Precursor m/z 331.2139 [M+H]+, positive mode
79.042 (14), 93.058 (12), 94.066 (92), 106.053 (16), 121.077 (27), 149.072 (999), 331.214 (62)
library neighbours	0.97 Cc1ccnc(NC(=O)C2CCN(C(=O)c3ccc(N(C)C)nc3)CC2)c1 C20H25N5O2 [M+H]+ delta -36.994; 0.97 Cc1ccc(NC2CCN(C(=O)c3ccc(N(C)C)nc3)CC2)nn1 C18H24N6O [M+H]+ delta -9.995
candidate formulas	C11H26N10S (+1.1 ppm), C18H26N4O2 (+3.2 ppm), C18H34OS2 (+4.6 ppm); 19 CHNOPSFCl formulas within 10 ppm
formula	C18H26N4O2
name	N-(cyclopropylmethyl)-1-[6-(dimethylamino)pyridine-3-carbonyl]piperidine-3-carboxamide
smiles	CN(C)c1ccc(C(=O)N2CCCC(C(=O)NCC3CC3)C2)cn1
instrument	Bruker timsTOF Pro 2
collision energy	20/40/60 eV combined
ccs	186.9
